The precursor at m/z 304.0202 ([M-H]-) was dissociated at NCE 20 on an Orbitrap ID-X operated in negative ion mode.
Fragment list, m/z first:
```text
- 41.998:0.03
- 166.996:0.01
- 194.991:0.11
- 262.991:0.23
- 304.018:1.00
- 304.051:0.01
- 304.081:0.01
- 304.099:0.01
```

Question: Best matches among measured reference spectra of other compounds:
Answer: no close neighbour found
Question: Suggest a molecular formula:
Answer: C13H8FN3O3S
Question: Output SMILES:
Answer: Cc1nnc2sc(=C(O)c3ccc(F)cc3)c(=O)n2c1=O
